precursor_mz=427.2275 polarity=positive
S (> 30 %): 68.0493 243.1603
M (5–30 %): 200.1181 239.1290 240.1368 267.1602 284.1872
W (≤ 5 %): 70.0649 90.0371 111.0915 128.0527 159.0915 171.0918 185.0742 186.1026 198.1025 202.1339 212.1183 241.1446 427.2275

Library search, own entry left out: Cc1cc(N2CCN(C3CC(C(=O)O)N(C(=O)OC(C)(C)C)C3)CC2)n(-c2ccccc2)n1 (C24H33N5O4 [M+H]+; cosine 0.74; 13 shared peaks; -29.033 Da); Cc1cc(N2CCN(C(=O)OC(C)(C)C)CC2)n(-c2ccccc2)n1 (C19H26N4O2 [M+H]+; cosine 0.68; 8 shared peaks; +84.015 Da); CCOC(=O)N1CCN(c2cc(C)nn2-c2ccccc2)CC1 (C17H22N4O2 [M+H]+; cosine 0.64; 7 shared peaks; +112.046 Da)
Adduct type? [M+H]+
Exact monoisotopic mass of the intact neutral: 426.2202
Composition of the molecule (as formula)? C22H30N6OS
MS2 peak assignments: 267.1602 C16H19N4+, 243.1603 C14H19N4+, 68.0493 C4H6N+
Diagnostic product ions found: 70.0649 = pyrrolinium (proline/pyrrolidine immonium)
Class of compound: Amino acids, peptides, and analogues
Which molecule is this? Teneligliptin
What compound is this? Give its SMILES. Cc1cc(N2CCN(C3CNC(C(=O)N4CCSC4)C3)CC2)n(-c2ccccc2)n1
MS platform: Orbitrap ID-X
Energy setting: NCE 45%
